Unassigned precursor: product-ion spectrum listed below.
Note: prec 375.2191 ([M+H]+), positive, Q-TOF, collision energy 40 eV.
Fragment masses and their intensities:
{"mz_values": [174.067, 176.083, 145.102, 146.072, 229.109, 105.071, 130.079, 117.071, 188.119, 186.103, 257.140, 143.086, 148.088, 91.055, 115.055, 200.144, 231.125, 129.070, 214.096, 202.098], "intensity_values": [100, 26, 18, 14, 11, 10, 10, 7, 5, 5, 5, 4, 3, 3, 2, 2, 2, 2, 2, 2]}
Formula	C23H26N4O
Smiles	Cc1ccccc1C1CC(N(C(=O)c2cnc3c(c2)c(C)nn3C)C2CC2)C1
